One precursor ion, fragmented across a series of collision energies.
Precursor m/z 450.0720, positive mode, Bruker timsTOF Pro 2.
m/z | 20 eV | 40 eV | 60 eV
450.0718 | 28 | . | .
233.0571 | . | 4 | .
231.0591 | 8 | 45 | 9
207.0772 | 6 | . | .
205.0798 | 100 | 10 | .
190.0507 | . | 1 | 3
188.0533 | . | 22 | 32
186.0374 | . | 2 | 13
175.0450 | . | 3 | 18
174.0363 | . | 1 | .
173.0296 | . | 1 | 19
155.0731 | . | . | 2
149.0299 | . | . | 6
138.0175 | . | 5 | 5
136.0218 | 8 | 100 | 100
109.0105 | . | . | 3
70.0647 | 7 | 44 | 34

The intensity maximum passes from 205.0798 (C11H13N2S+) at low energy to 136.0218 (C7H6NS+) at high energy.
Precursor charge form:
[M+H]+
Which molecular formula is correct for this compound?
C20H20ClN3O3S2
Structure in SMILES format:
CS(=O)(=O)c1ccc(CNC(=O)N2CCCC2c2nc3ccccc3s2)cc1Cl
